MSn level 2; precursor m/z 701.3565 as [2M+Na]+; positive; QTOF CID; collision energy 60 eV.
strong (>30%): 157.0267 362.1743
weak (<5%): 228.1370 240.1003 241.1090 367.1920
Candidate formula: C21H25NO3. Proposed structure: Cc1cccc(C(=O)N2CCC(Oc3c(C)cccc3C)CC2)c1O.
